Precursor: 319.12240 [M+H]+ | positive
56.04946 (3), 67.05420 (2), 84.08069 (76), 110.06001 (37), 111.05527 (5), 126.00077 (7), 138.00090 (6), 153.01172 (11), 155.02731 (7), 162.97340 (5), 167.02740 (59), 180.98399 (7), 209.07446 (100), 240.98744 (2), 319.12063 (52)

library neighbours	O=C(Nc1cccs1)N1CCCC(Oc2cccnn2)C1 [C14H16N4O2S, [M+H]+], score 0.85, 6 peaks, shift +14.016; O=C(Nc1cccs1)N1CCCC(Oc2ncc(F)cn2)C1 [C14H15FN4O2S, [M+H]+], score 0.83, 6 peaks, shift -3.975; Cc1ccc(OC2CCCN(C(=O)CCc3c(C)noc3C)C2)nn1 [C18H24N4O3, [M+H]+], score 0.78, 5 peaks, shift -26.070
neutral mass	318.1150
formula	C15H18N4O2S
fragments	209.07446 C10H13N2OS+; 167.02740 C7H7N2OS+; 153.01172 C6H5N2OS+; 110.06001 C6H8NO+; 84.08069 C5H10N+
diagnostic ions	84.08069 = tetrahydropyridinium (piperidine type)
smiles	Cc1ccc(OC2CCN(C(=O)Nc3cccs3)CC2)nn1
instrument	Orbitrap ID-X
collision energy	20% (normalized)
